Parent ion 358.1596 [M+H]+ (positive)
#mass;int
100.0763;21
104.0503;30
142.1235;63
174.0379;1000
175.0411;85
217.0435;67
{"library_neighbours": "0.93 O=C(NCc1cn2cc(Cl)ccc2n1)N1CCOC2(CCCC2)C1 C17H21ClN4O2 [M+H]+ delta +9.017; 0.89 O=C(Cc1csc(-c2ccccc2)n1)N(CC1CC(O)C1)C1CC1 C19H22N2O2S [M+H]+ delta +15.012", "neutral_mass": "357.1511", "formula": "C19H23N3O2S", "smiles": "CC1(C2CC2)CN(C(=O)NCc2csc(-c3ccccc3)n2)CCO1", "instrument": "Bruker timsTOF Pro 2", "collision_energy": "40 eV", "ccs": "187.4"}
